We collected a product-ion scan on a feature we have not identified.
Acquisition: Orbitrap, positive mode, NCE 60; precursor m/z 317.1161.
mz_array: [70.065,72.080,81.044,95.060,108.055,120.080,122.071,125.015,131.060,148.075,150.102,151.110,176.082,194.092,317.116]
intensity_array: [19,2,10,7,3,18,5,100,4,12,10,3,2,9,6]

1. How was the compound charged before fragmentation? [M+H]+
2. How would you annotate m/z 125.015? C7H6Cl+
3. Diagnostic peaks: 125.015 = chlorobenzyl; 70.065 = pyrrolinium (proline/pyrrolidine immonium)
4. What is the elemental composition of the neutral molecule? C16H17ClN4O
5. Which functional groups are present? amide, aniline nitrogen, benzene ring, pyrrolidine, aryl chloride
6. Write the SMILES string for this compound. O=C(NCc1ccccc1Cl)c1ccc(N2CCCC2)nn1
